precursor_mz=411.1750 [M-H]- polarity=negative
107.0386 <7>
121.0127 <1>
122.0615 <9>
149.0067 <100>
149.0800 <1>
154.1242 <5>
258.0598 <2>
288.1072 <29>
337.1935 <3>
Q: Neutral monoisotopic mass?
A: 412.1821
Q: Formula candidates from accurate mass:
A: C23H28N2O3S (+0.5 ppm), C21H33O4PS (-3.5 ppm), C19H34ClFO4S (-6.7 ppm), C17H28ClF3N4O2 (-7.3 ppm), C20H29F5OS (-8.9 ppm); 126 CHNOPSFCl formulas within 10 ppm
Q: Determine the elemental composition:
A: C23H28N2O3S
Q: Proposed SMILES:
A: COc1cccc(NC(=O)c2ccccc2SCC(=O)NCC2CCCCC2)c1
Q: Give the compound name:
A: 2-({[(cyclohexylmethyl)carbamoyl]methyl}sulfanyl)-N-(3-methoxyphenyl)benzamide
Q: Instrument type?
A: Bruker timsTOF Pro 2
Q: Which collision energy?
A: 40 eV
Q: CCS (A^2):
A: 200.3
